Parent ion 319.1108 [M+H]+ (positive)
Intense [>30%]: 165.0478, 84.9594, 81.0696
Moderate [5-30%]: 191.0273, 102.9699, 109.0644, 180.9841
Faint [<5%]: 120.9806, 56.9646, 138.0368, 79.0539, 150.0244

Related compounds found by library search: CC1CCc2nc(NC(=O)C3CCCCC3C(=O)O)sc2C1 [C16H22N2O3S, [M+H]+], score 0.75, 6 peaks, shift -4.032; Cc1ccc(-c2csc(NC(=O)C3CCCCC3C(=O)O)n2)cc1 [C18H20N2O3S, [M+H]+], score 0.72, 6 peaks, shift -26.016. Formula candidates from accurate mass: C15H20ClFO4 (+0.3 ppm), C16H18N2O3S (-0.9 ppm), C10H17F3N2O6 (-1.1 ppm), C13H19FN2O4S (-4.5 ppm); 34 CHNOPSFCl formulas within 5 ppm. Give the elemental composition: C16H18N2O3S. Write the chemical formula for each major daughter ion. 191.0273 C9H7N2OS+, 165.0478 C8H9N2S+, 109.0644 C7H9O+, 81.0696 C6H9+, 79.0539 C6H7+. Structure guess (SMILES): Cc1cccc2sc(NC(=O)C3CCCCC3C(=O)O)nc12. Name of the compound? 2-{[(4-methyl-1,3-benzothiazol-2-yl)amino]carbonyl}cyclohexanecarboxylic acid. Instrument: Orbitrap ID-X. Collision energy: NCE 60.
